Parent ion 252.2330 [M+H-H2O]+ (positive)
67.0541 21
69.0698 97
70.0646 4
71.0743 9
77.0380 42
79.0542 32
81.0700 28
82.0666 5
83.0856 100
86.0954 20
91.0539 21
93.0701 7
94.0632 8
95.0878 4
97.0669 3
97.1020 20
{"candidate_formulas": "C16H31NO2 (+3.0 ppm)", "formula": "C16H31NO2", "precursor_ion": "C16H30NO+", "smiles": "CCCCC1CCC(C(=O)NCC(C)(O)CC)CC1", "name": "4-butyl-N-(2-hydroxy-2-methylbutyl)cyclohexane-1-carboxamide", "instrument": "Bruker timsTOF Pro 2", "collision_energy": "60 eV", "ccs": "168.2"}
